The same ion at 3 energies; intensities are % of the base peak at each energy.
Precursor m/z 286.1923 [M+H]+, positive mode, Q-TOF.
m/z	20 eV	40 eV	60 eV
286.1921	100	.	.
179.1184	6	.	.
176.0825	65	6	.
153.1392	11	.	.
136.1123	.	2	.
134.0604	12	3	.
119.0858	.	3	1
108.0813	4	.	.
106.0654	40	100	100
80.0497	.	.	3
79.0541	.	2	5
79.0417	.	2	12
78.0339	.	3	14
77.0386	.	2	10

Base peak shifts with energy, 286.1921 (C17H24N3O+) first, then 106.0654 (C7H8N+) at the top of the ramp.
- Peak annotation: 176.0825 C9H10N3O+, 153.1392 C9H17N2+, 134.0604 C8H8NO+, 106.0654 C7H8N+, 79.0417 C5H5N+, 78.0339 C5H4N+
- Formula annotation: C17H23N3O
- SMILES: CC1CC(C)CC(c2noc(C(C)c3cccnc3)n2)C1
- State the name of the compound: 3-{1-[3-(3,5-dimethylcyclohexyl)-1,2,4-oxadiazol-5-yl]ethyl}pyridine
